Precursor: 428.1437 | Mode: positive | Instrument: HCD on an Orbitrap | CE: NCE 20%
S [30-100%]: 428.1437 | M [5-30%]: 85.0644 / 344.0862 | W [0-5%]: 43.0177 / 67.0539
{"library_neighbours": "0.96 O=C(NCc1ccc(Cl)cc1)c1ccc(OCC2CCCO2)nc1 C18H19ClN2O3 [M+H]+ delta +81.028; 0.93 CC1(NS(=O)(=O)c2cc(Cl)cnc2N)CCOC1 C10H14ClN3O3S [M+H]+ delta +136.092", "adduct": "[M+H]+", "formula": "C22H22FN3O3S", "fragments": "344.0862 C17H15FN3O2S+, 85.0644 C5H9O+", "smiles": "COc1cccc(C(=O)CSc2nnc(-c3ccc(F)cc3)n2CC2CCCO2)c1"}
